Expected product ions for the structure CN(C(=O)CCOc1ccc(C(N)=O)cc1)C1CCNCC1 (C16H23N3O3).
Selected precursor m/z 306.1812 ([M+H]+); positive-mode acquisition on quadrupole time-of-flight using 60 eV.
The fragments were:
175.039 4 C10H7O3+
149.061 11 C9H9O2+
147.008 14
138.056 15 C7H8NO2+
121.029 53 C7H5O2+
120.045 7 C7H6NO+
107.051 30 C7H7O+
103.055 8 C8H7+
103.019 41 C7H3O+
95.050 6 C6H7O+
93.034 3 C6H5O+
92.051 6 C6H6N+
91.055 4 C7H7+
86.061 15 C4H8NO+
84.082 100 C5H10N+
82.066 5 C5H8N+
79.055 11 C6H7+
77.040 33 C6H5+
75.024 4 C6H3+
